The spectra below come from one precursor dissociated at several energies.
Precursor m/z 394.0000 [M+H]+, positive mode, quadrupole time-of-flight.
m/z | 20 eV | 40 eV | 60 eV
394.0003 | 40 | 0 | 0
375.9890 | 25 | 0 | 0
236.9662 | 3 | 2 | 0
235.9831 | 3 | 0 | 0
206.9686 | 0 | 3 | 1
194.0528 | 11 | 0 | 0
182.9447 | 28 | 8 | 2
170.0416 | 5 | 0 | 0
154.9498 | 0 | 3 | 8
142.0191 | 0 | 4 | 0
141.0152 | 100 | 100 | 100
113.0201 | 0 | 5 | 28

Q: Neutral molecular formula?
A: C16H10BrF2N3O2
Q: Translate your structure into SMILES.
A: O=C(NCc1noc(-c2cccc(Br)c2)n1)c1c(F)cccc1F
